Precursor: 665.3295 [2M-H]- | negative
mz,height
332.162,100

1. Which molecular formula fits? C17H23N3O4
2. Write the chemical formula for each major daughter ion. 332.162 C17H22N3O4-
3. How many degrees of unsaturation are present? 8
4. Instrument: Bruker timsTOF Pro 2
5. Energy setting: 20 eV
6. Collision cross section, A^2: 254.6
